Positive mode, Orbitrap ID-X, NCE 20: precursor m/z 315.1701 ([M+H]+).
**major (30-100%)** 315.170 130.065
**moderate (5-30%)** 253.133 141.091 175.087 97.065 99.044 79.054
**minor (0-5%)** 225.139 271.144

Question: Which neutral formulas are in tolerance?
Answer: C18H22N2O3 (-0.7 ppm), C15H26ClF3O (+1.3 ppm), C12H28Cl2N4O (-3.8 ppm), C11H19FN8O2 (+4.2 ppm); 18 CHNOPSFCl formulas within 5 ppm
Question: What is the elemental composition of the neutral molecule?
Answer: C18H22N2O3
Question: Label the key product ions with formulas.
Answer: 253.133 C16H17N2O+; 175.087 C10H11N2O+; 141.091 C8H13O2+; 130.065 C9H8N+; 97.065 C6H9O+
Question: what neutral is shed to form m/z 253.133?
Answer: C2H6O2
Question: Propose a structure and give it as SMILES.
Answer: O=C(Cn1ccc2ccccc21)NC1CCC2OCCOC2C1
